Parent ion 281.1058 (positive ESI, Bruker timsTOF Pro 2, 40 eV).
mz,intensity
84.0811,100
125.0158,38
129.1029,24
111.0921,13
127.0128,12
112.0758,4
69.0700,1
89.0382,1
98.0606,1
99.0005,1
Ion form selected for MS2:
[M+H]+
MONOISOTOPIC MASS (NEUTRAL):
280.0979
Formula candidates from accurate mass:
C14H17ClN2O2 (+2.4 ppm), C9H14F6N2O (-9.0 ppm), C17H13FN2O (-9.5 ppm); 32 CHNOPSFCl formulas within 10 ppm
Proposed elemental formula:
C14H17ClN2O2
In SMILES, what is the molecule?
C1CC(C)C(NC(=O)Cc2cccc(Cl)c2)C(=O)N1
